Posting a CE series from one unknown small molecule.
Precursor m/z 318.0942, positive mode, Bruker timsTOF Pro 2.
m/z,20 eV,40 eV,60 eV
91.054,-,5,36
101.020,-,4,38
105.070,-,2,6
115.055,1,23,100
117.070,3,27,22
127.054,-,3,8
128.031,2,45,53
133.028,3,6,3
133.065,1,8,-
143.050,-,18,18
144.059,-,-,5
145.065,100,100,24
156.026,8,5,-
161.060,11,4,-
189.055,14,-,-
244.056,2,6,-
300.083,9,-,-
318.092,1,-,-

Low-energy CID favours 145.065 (C10H9O+), whereas high-energy CID favours 115.055 (C9H7+).
Note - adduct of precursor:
[M+H]+
Major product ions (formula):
189.055 C11H9O3+; 161.060 C10H9O2+; 145.065 C10H9O+; 143.050 C10H7O+; 128.031 C6H4F2N+; 117.070 C9H9+; 115.055 C9H7+; 91.054 C7H7+
Composition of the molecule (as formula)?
C17H13F2NO3
Structure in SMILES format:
CC1(C(=O)Nc2ccc(F)cc2F)Cc2ccccc2C(=O)O1
